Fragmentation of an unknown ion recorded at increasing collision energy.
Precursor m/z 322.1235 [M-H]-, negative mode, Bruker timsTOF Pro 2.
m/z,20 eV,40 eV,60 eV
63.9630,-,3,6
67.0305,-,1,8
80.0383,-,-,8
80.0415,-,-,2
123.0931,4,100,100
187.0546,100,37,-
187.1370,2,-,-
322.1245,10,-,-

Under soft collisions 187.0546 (C7H11N2O2S-) leads; under hard collisions 123.0931 (C7H11N2-) leads.
Interpreted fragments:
187.0546 C7H11N2O2S-, 123.0931 C7H11N2-
Write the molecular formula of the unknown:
C15H21N3O3S
Structure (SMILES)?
CC(C)Cn1cnc(S(=O)(=O)NC(CO)c2ccccc2)c1
